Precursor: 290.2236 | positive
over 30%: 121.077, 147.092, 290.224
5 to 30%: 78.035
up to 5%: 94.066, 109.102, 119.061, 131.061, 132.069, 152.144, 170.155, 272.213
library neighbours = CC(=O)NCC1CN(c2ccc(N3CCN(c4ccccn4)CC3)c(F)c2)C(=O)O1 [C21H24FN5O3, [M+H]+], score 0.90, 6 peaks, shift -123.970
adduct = [M+H]+
formula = C17H27N3O
fragments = 272.213 C17H26N3+; 147.092 C9H11N2+; 132.069 C8H8N2+; 121.077 C7H9N2+; 119.061 C7H7N2+; 109.102 C8H13+; 78.035 C5H4N+
neutral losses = H2O (water) to 272.213
smiles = OC(CN1CCN(c2ccccn2)CC1)C1CCCCC1
name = 1-cyclohexyl-2-[4-(pyridin-2-yl)piperazin-1-yl]ethan-1-ol
instrument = Bruker timsTOF Pro 2
collision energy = stepped 20/40/60 eV
